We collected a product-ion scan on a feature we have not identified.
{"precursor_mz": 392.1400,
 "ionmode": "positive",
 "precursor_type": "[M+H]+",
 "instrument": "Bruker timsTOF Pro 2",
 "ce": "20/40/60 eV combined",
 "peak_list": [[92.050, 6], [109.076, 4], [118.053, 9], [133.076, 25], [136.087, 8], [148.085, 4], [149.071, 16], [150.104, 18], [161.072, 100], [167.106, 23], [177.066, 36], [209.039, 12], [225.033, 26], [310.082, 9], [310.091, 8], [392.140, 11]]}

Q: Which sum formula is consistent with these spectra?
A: C17H21N5O4S
Q: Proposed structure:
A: Cn1cc(C2OCCC2NS(=O)(=O)c2ccc3c(c2)n(C)c(=O)n3C)cn1
